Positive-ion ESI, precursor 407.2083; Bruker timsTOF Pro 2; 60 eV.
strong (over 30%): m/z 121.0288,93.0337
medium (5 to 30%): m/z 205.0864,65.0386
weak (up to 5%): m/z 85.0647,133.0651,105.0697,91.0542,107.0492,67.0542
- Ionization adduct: [M+H]+
- Calc. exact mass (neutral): 406.2005
- Any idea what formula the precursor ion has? C23H27N4O3+
- Write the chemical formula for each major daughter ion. 205.0864 C12H13O3+, 121.0288 C7H5O2+, 93.0337 C6H5O+, 85.0647 C5H9O+, 65.0386 C5H5+
- Note: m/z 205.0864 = C12H13O3+
- Neutral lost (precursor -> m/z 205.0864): C11H14N4
- Anyone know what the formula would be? C23H26N4O3
- Anyone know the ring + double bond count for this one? 13
- What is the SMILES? O=C(c1cccc(OCC2CCCO2)c1)N1CCCC(c2nnc3ccccn23)C1
